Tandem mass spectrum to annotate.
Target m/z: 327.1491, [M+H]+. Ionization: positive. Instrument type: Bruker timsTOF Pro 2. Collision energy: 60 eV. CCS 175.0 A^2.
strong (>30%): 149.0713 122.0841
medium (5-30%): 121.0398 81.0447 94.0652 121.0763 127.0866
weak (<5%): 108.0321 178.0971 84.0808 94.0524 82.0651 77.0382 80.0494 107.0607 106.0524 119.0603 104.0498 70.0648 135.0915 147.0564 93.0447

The [M+H]+ assignment implies a neutral mass of 327.1491 - 1.0073 = 326.1418 Da.
formula_candidates=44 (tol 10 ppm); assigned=C14H22N4O3S; error=+1.7 ppm; rdbe=6
MS2 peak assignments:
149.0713 C8H9N2O+, loss of C6H14N2O2S
122.0841 C7H10N2+, loss of C7H13N2O3S
121.0398 C6H5N2O+, loss of C8H18N2O2S
94.0652 C6H8N+, loss of C8H15N3O3S
81.0447 C4H5N2+, loss of C10H18N2O3S
Fragment-to-structure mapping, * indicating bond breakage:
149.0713 *C(=O)c1cnn2c1CCCC2
122.0841 *c1cnn2c1CCCC2
Answer: N-{[(2R)-1-methanesulfonylpyrrolidin-2-yl]methyl}-4H,5H,6H,7H-pyrazolo[1,5-a]pyridine-3-carboxamide; C14H22N4O3S; CS(=O)(=O)N1CCCC1CNC(=O)c1cnn2c1CCCC2
